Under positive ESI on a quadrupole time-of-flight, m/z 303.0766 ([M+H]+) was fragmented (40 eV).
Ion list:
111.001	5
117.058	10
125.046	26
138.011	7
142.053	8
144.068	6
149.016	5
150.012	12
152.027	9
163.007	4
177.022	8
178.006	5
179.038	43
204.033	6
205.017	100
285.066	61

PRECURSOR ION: C13H12ClN6O+
FRAGMENTS: 285.066 C13H10ClN6+, 205.017 C10H6ClN2O+, 179.038 C9H8ClN2+, 142.053 C9H6N2+, 125.046 C4H5N4O+
FORMULA: C13H11ClN6O
RDBE: 11
GROUPS: amide; benzene ring; pyrazole; aryl chloride
SMILES: Cn1cnc(NC(=O)c2cnn(-c3ccc(Cl)cc3)c2)n1
NAME: 1-(4-chlorophenyl)-N-(1-methyl-1H-1,2,4-triazol-3-yl)-1H-pyrazole-4-carboxamide
